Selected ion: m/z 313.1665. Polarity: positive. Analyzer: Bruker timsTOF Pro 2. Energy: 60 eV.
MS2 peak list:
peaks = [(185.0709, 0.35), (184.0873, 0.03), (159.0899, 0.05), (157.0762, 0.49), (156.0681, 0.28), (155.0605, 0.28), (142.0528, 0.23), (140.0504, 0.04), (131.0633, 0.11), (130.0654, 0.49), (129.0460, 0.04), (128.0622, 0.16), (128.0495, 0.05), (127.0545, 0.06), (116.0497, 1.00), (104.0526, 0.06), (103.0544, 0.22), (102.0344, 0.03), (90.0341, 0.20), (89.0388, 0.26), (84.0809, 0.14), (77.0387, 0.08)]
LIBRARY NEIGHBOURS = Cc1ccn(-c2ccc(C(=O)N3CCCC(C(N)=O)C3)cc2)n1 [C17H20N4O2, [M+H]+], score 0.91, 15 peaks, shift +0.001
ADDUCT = [M+H]+
NEUTRAL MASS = 312.1586
FORMULA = C17H20N4O2
GROUPS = amide; lactam; benzene ring; pyrazole
SMILES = Cc1ccn(-c2ccc(C(=O)NC3CCCCNC3=O)cc2)n1
